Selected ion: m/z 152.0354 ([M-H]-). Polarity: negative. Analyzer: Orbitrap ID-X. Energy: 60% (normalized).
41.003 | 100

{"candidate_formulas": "C7H7NO3 (+0.5 ppm), C5H9F2NS (+2.0 ppm)", "formula": "C7H7NO3", "precursor_ion": "C7H6NO3-", "smiles": "O=C(O)c1cc(C2CC2)no1"}
